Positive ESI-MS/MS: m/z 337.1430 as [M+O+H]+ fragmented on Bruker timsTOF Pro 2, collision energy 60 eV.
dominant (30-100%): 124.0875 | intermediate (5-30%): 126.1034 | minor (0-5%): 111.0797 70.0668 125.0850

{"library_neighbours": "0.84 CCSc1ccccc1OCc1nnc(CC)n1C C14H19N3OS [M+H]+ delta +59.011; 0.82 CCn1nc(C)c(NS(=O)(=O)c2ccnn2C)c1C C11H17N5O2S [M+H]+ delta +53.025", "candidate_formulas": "C16H21ClN4O (+1.3 ppm), C13H22ClFN4O2 (-2.3 ppm), C10H23ClF2N4O3 (-5.8 ppm), C11H18F6N4 (-8.6 ppm); 46 CHNOPSFCl formulas within 10 ppm", "formula": "C16H21ClN4O", "smiles": "CCc1nnc(CN2CCC(Oc3ccccc3Cl)C2)n1C"}
